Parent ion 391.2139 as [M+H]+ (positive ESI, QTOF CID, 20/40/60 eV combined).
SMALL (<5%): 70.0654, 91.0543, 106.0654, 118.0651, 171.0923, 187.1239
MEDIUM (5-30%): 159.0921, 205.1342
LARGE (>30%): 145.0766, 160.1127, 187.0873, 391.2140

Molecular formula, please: C23H26N4O2. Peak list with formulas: 187.0873 C11H11N2O+; 160.1127 C11H14N+; 145.0766 C9H9N2+. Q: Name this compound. 3-(4-methyl-1H-1,3-benzodiazol-2-yl)-N-[1-(4-methylphenyl)-2-oxopiperidin-3-yl]propanamide. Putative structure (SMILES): Cc1ccc(N2CCCC(NC(=O)CCc3nc4c(C)cccc4[nH]3)C2=O)cc1.
